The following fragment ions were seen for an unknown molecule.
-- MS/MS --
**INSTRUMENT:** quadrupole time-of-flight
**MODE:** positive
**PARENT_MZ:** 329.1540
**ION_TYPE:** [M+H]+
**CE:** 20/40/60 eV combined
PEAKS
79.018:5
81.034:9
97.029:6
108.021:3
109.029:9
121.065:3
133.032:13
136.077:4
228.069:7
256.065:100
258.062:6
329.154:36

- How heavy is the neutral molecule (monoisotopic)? 328.1457
- Formula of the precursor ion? C15H25N2O4S+
- Which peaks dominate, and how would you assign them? 256.065 C11H14NO4S+, 228.069 C10H14NO3S+, 136.077 C8H10NO+, 133.032 C5H9O2S+, 109.029 C6H5O2+, 97.029 C5H5O2+, 81.034 C5H5O+, 79.018 C5H3O+
- Fragment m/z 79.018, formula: C5H3O+
- Neutral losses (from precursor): C4H11N (diethylamine) to 256.065
- Molecular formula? C15H24N2O4S
- How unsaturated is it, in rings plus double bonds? 5
- Substructures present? amide; tertiary amine; furan
- Output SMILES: CCN(CC)Cc1ccc(C(=O)NCC2CCS(=O)(=O)C2)o1
